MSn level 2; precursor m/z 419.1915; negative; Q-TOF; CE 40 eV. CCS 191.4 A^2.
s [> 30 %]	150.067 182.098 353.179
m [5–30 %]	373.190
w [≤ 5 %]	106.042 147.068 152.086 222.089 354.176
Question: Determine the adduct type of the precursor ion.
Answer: [M+HCOO]-
Question: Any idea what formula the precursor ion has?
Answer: C18H26F3N4O4-
Question: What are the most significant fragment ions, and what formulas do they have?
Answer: 353.179 C17H23F2N4O2-, 150.067 C7H8N3O-
Question: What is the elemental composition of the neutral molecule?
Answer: C17H25F3N4O2
Question: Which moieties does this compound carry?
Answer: urea; piperidine; pyrazole; trifluoromethyl
Question: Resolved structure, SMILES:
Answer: CCn1cc(CNC(=O)N2CCC(C(F)(F)F)C3(CCOCC3)C2)cn1
Question: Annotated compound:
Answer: N-[(1-ethyl-1H-pyrazol-4-yl)methyl]-5-(trifluoromethyl)-9-oxa-2-azaspiro[5.5]undecane-2-carboxamide
